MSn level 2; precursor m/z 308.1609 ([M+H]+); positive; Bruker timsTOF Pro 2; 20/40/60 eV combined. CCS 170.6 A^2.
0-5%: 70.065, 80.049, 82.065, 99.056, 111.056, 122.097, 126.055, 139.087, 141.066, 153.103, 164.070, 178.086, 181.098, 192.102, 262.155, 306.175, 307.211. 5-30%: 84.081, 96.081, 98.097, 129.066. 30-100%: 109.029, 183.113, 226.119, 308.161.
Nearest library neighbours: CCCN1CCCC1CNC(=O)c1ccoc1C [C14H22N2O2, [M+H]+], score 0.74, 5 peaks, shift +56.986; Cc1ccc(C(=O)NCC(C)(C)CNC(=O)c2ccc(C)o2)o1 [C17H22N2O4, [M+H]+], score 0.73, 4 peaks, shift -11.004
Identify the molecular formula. C15H21N3O4
Peak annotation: 226.119 C10H16N3O3+; 183.113 C9H15N2O2+; 129.066 C5H9N2O2+; 109.029 C6H5O2+; 98.097 C6H12N+
Annotated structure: O1CC(CN2CCC(NC(=O)c3occc3C)CC2)NC1=O
